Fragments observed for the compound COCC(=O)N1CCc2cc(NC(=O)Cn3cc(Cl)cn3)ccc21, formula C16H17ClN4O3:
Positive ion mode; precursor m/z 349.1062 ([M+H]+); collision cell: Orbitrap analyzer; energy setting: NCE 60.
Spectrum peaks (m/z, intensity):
high, 30-100%:
115.0056 [C4H4ClN2+]
mid, 5-30%:
45.0333 [C2H5O+] 52.0180 [C3H2N+] 79.0288 [C4H3N2+] 87.9946 118.0649 [C8H8N+] 130.0650 [C9H8N+] 131.0728 [C9H9N+] 132.0807 [C9H10N+] 133.0759 [C8H9N2+] 134.0838 [C8H10N2+] 145.0760 [C9H9N2+] 146.0838 [C9H10N2+] 147.0916 [C9H11N2+] 159.0917 [C10H11N2+] 173.0712 [C10H9N2O+] 174.0790 187.0869 [C11H11N2O+]
low, 0-5%:
51.0227 117.0571 [C8H7N+]
